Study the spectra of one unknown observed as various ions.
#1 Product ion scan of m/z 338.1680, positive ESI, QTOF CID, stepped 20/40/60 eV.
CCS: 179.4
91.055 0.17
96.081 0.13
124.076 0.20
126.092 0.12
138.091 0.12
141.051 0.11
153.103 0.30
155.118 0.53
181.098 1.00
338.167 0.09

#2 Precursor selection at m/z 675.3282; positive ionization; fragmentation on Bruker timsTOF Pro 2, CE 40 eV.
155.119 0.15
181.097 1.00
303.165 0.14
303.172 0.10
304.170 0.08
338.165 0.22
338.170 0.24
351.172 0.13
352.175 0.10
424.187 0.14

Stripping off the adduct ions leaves 337.1607 from 338.1680 as [M+H]+, 337.1605 from 675.3282 as [2M+H]+.
{"formula": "C17H21F2N3O2", "fragments": "from the [M+H]+ precursor, 181.098 C9H13N2O2+; 155.118 C8H15N2O+; 153.103 C8H13N2O+; 124.076 C7H10NO+; 91.055 C7H7+", "smiles": "O=C(NC(c1ccccc1)C(F)F)N1CCCC2C(=O)N(C)CC21"}
